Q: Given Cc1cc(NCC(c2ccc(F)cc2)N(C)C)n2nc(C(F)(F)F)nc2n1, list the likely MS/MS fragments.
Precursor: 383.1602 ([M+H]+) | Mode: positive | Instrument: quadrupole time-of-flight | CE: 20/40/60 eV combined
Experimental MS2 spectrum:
++, 5-30%: [101.0389; 129.0264; 151.0796; 186.0711; 383.1608]
+++, above 30% of base peak: [166.1036; 177.0390; 338.1027]
CCS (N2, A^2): 189.7
